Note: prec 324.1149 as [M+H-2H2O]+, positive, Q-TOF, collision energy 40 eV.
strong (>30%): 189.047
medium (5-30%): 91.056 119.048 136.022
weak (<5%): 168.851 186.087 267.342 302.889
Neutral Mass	359.1281
Precursor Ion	C18H15FN3O2+
Fragments	189.047 C10H6FN2O+, 119.048 C8H7O+
Formula	C18H18FN3O4
Rdbe	11
Groups	carboxylic acid; amide; benzene ring; pyrrolidine; pyrazole; aryl fluoride
Smiles	O=C(c1cc(-c2ccc(F)cc2)[nH]n1)N1CC2COCCC2(C(=O)O)C1
